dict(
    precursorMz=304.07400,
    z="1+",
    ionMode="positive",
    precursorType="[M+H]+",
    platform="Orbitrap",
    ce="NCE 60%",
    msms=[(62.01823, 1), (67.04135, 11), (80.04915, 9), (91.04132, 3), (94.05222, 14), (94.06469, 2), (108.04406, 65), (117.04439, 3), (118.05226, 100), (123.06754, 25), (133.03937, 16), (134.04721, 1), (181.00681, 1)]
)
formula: C14H13N3O3S
fragments: 123.06754 C7H9NO+; 118.05226 C7H6N2+; 108.04406 C6H6NO+
rdbe: 10
smiles: COc1ccccc1NS(=O)(=O)c1c[nH]c2ncccc12
